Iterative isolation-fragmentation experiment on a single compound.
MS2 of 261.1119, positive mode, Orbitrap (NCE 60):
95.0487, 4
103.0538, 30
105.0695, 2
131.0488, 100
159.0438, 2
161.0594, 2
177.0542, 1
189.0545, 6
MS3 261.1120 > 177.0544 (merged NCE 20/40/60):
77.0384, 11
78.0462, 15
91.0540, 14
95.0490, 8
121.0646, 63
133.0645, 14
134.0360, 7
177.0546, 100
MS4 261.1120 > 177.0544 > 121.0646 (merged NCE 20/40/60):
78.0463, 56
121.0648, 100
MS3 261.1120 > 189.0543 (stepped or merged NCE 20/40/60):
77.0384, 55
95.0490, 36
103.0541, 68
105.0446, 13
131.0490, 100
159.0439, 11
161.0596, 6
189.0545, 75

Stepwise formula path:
C15H17O4+ -(C5H8O)-> C10H9O3+ -(C2O2)-> C8H9O+
C15H17O4+ -(C4H8O)-> C11H9O3+
1. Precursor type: [M+H]+
2. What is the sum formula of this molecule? C15H16O4
3. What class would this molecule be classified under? Phenylpropanoids and polyketides > Coumarins and derivatives
4. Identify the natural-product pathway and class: Shikimates and Phenylpropanoids; Coumarins
5. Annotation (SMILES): COc1ccc2ccc(=O)oc2c1CC1OC1(C)C
6. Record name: Meranzin
7. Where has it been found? Murraya gleniei, Murraya paniculata and others
